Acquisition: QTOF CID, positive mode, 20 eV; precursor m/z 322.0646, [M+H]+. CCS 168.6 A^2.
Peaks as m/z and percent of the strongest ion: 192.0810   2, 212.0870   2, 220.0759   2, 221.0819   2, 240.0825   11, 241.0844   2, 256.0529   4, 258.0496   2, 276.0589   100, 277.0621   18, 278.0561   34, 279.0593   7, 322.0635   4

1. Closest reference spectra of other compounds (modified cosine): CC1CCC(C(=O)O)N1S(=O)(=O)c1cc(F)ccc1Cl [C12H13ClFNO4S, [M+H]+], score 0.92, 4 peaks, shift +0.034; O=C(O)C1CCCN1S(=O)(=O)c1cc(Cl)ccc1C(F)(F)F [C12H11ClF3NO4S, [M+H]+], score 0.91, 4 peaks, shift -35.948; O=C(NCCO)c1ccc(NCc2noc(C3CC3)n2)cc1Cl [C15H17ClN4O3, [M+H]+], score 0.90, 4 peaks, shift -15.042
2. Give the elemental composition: C16H13ClFNO3
3. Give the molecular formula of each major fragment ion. 276.0589 C15H12ClFNO+, 256.0529 C15H11ClNO+, 240.0825 C15H11FNO+
4. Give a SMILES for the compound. c1ccc(Cl)c(CC(=O)Nc2cccc(CC(=O)O)c2)c1F
5. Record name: 2-{3-[2-(2-chloro-6-fluorophenyl)acetamido]phenyl}acetic acid
